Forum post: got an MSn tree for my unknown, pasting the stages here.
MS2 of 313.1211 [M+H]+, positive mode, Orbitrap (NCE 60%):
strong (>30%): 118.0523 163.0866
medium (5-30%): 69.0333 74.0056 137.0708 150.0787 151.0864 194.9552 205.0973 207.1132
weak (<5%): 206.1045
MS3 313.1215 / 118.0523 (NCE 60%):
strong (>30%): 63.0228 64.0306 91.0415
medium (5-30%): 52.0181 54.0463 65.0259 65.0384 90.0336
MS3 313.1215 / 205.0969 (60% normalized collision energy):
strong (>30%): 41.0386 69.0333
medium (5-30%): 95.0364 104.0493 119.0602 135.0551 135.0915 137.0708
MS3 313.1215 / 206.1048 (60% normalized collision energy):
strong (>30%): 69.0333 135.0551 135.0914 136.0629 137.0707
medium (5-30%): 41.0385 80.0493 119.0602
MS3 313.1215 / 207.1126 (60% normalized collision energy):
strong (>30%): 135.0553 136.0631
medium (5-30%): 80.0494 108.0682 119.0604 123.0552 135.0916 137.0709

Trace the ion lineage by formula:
C14H21N2O4S+, minus C7H15O4S gives C7H6N2+
C14H21N2O4S+, minus C3H8O2S gives C11H13N2O2+
C14H21N2O4S+, minus C3H7O2S gives C11H14N2O2+
C14H21N2O4S+, minus C3H6O2S gives C11H15N2O2+
Q: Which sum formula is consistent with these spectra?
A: C14H20N2O4S
Q: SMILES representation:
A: COc1cc(NS(=O)(=O)C(C)C)ccc1N1CCCC1=O
